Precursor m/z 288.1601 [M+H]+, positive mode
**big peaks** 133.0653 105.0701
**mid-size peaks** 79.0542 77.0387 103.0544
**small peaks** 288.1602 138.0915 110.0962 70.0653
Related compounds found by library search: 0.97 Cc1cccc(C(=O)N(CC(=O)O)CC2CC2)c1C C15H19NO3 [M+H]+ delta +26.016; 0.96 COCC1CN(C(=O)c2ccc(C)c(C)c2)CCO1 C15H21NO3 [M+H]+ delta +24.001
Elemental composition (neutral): C17H21NO3
What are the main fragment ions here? 133.0653 C9H9O+, 105.0701 C8H9+, 79.0542 C6H7+
Which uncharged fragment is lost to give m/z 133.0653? C8H13NO2
Library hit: (1-cyclopropyl-5-oxopyrrolidin-3-yl)methyl 3,5-dimethylbenzoate
Resolved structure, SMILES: Cc1cc(C)cc(C(=O)OCC2CC(=O)N(C3CC3)C2)c1
Instrument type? Bruker timsTOF Pro 2
CE: 20/40/60 eV combined
CCS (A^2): 167.5
